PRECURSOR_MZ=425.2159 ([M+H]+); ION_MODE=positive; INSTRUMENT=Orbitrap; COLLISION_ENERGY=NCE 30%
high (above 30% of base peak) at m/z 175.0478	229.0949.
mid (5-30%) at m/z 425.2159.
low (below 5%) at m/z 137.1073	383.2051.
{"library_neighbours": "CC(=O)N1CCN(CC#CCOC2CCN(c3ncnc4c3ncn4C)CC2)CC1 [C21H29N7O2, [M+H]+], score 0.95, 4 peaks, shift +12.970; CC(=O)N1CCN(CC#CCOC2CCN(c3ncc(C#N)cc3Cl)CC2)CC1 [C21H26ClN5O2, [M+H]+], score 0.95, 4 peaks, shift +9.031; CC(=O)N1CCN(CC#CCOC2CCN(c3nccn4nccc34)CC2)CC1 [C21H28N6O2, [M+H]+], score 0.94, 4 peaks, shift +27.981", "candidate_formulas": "C21H27F3N4O2 (0.0 ppm), C20H38Cl2N2OS (+1.0 ppm), C24H26F2N4O (+2.7 ppm), C26H32O3S (+3.3 ppm), C18H29ClN8O2 (-3.7 ppm); 53 CHNOPSFCl formulas within 5 ppm", "formula": "C21H27F3N4O2", "fragments": "383.2051 C19H26F3N4O+; 229.0949 C11H12F3N2+; 175.0478 C7H6F3N2+", "smiles": "CC(=O)N1CCN(CC#CCOC2CCN(c3cccc(C(F)(F)F)n3)CC2)CC1"}
